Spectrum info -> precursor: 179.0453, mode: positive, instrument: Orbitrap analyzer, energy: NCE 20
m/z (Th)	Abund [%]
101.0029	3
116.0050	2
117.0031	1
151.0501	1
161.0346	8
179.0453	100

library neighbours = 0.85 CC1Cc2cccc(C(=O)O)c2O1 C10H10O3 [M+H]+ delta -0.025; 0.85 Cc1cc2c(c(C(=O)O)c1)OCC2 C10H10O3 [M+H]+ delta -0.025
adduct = [M+H]+
neutral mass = 178.0378
candidate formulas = C8H6N2O3 (+1.0 ppm), C6H8F2N2S (+2.2 ppm)
formula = C8H6N2O3
groups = carboxylic acid; benzene ring; imidazole
smiles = O=C(O)c1cccc2[nH]c(=O)[nH]c12
